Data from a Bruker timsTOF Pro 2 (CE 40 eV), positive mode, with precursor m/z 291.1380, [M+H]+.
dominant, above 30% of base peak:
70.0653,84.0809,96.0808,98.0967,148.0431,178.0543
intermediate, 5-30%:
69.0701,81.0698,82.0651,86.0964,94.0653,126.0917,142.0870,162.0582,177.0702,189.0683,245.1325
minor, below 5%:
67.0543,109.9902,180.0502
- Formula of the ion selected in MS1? C12H23N2O4S+
- What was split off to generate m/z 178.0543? C6H11NO
- Are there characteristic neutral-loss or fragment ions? 84.0809 = tetrahydropyridinium (piperidine type); 70.0653 = pyrrolinium (proline/pyrrolidine immonium)
- Anyone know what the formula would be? C12H22N2O4S
- Key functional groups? carboxylic acid, sulfonamide, piperidine, pyrrolidine
- Predicted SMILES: CC1CN(S(=O)(=O)N2CCCC2C)CCC1C(=O)O
